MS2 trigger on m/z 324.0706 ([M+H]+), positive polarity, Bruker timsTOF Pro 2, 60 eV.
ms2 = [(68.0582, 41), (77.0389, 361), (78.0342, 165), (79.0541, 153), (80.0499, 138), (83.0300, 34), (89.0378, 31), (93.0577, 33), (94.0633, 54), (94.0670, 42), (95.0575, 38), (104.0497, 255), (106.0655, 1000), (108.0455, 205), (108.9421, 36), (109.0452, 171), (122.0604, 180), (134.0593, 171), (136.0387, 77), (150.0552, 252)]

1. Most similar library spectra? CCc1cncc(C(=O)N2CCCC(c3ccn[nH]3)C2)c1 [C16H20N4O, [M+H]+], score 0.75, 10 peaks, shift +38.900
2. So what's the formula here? C15H14FNO4S
3. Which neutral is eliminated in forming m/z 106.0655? C8H7FO4S
4. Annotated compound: 4-(5-fluoro-2-methylbenzenesulfonamido)-3-methylbenzoic acid
5. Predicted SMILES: Cc1cc(C(=O)O)ccc1NS(=O)(=O)c1cc(F)ccc1C
